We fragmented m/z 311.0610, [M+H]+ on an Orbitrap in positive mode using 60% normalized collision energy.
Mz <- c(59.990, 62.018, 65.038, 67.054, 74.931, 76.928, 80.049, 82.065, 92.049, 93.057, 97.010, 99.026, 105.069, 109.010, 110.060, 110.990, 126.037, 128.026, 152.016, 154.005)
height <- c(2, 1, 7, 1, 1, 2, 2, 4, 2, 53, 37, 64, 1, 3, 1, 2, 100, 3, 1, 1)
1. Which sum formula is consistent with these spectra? C14H15ClN2O2S
2. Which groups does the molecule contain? methoxy; urea; benzene ring; thiophene; aryl chloride
3. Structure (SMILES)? COC(CNC(=O)Nc1ccccc1Cl)c1ccsc1
